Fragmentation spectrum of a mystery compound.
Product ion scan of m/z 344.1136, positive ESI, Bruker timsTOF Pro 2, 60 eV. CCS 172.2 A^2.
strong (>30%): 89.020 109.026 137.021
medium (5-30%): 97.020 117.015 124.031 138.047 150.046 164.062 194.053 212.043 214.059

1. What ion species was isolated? [M+H]+
2. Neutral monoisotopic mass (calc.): 343.1056
3. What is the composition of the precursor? C14H14F4N5O+
4. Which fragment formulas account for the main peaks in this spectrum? 194.053 C9H6F2N3+; 164.062 C8H7FN3+; 150.046 C7H5FN3+; 138.047 C6H5FN3+; 124.031 C5H3FN3+; 109.026 C4H4F3+; 97.020 C4H2FN2+; 89.020 C4H3F2+
5. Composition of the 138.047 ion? C6H5FN3+
6. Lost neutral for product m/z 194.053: C5H8F2N2O
7. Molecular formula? C14H13F4N5O
8. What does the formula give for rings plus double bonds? 9
9. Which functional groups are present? aniline nitrogen, pyrrolidine, trifluoromethyl, aryl fluoride
10. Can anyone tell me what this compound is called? 2-[3-(3-cyclopropyl-1,2,4-oxadiazol-5-yl)-3-(trifluoromethyl)pyrrolidin-1-yl]-5-fluoropyrazine
11. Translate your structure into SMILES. Fc1cnc(N2CCC(c3nc(C4CC4)no3)(C(F)(F)F)C2)cn1
